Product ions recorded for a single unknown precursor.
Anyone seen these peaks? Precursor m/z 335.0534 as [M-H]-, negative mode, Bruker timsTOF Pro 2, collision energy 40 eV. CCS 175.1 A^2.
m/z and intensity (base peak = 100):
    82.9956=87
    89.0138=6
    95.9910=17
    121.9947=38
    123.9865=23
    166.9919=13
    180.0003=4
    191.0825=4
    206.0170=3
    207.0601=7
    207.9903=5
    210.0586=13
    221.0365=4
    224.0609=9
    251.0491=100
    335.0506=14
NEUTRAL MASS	336.0602
PRECURSOR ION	C15H15N2O3S2-
FRAGMENTS	251.0491 C11H11N2O3S-, 121.9947 C5H2N2S-, 82.9956 C4H3S-
FORMULA	C15H16N2O3S2
RDBE	9
GROUPS	amide, thiophene
SMILES	O=C(Nc1sccc1C(=O)NCC1CCCO1)c1cccs1
